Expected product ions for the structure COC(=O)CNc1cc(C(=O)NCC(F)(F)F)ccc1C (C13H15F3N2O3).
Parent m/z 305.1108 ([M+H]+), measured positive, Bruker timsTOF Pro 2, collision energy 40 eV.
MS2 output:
91.054  8
106.010  9
118.066  8
120.081  48
134.061  6
146.060  8
230.067  7
245.090  100
CCS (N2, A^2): 172.5
